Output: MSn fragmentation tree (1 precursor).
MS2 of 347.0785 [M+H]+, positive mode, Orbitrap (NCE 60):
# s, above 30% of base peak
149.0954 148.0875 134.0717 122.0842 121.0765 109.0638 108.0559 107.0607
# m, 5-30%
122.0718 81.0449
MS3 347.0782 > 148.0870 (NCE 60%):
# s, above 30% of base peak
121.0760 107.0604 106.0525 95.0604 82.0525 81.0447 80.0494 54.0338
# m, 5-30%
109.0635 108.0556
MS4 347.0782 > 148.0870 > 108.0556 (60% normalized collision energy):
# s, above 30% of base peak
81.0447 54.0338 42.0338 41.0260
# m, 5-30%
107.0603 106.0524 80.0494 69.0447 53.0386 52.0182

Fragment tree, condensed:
C13H14F3N4O2S+ -(C5H4F3NO2S)-> C8H10N3+ -(C3H4)-> C5H6N3+
Q: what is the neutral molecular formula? C13H13F3N4O2S
Structure, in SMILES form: O=S(=O)(Nc1cnc(CC2CC2)nc1)c1c[nH]c(C(F)(F)F)c1
